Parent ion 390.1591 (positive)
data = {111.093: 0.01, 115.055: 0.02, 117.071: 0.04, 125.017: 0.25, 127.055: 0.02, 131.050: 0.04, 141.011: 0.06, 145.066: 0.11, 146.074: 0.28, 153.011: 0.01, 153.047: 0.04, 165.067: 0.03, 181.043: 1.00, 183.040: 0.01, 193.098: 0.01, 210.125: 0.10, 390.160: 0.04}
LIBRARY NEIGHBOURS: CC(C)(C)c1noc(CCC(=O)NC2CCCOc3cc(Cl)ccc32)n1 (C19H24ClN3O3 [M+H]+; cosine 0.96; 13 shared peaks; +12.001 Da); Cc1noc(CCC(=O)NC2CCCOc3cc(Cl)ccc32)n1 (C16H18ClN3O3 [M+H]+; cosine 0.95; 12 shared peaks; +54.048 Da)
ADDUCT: [M+H]+
NEUTRAL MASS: 389.1506
FORMULA: C20H24ClN3O3
FRAGMENTS: 181.043 C10H10ClO+; 145.066 C10H9O+; 125.017 C7H6Cl+
DIAGNOSTIC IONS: 125.017 = chlorobenzyl
RDBE: 10
SMILES: O=C(CCc1nc(C2CCCC2)no1)NC1CCCOc2cc(Cl)ccc21
INSTRUMENT: Bruker timsTOF Pro 2
COLLISION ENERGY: 20/40/60 eV combined
CCS: 200.9
